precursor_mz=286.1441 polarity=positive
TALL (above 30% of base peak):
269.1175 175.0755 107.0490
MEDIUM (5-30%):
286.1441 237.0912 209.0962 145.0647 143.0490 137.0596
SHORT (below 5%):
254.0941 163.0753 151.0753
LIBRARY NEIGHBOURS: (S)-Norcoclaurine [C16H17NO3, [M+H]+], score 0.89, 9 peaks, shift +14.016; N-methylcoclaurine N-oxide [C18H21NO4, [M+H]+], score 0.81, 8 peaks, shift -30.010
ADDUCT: [M+H]+
CANDIDATE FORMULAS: C17H19NO3 (+1.2 ppm), C15H21F2NS (+1.9 ppm), C12H22F3NOS (-2.1 ppm), C9H23N3O5S (+3.4 ppm); 13 CHNOPSFCl formulas within 5 ppm
FORMULA: C17H19NO3
DIAGNOSTIC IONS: 107.0490 = hydroxybenzyl
CLASS: Organoheterocyclic compounds > Isoquinolines and derivatives
SMILES: COc1cc2c(cc1O)C(Cc1ccc(O)cc1)NCC2
NAME: Coclaurine
REPORTED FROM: Annona muricata, Stephania excentrica, Ziziphus jujuba, Stephania cephalantha, among others
INSTRUMENT: Orbitrap ID-X
COLLISION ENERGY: 30% (normalized)
